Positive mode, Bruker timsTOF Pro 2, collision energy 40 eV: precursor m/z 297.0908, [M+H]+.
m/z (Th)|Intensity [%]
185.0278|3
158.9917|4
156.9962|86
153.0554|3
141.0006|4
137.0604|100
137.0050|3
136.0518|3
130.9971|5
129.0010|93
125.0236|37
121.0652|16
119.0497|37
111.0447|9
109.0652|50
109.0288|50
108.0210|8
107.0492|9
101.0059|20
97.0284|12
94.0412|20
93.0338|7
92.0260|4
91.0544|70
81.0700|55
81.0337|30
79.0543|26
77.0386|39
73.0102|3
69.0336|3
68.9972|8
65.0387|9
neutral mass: 296.0831
candidate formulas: C13H13F5O2 (-0.2 ppm), C13H16N2O4S (+1.5 ppm), C10H17FN2O5S (-2.4 ppm), C10H14F6O3 (-4.0 ppm); 50 CHNOPSFCl formulas within 10 ppm
formula: C13H16N2O4S
fragments: 137.0604 C8H9O2+; 109.0652 C7H9O+; 91.0544 C7H7+
rdbe: 7
smiles: CCOc1ccc(OCC)c(S(=O)(=O)n2cccn2)c1
